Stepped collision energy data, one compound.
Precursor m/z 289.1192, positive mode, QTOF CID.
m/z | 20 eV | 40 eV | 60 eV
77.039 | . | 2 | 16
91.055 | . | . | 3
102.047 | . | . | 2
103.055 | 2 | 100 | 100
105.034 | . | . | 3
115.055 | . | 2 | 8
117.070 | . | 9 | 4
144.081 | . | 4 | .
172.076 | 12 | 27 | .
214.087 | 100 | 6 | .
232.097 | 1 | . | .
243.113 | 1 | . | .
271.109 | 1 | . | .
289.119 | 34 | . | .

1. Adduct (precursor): [M+H]+
2. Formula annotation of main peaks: 214.087 C13H12NO2+; 172.076 C11H10NO+; 77.039 C6H5+
3. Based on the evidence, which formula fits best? C15H16N2O4
4. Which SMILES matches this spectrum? Cc1nc(CCC(=O)NCC(=O)O)oc1-c1ccccc1
